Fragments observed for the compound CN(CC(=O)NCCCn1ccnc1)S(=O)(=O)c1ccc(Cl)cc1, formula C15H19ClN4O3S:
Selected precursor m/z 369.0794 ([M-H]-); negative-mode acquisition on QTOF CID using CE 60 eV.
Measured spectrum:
+ [<5%]: 140.030 / 174.961. ++ [5-30%]: 67.031 / 203.990. +++ [>30%]: 111.001.
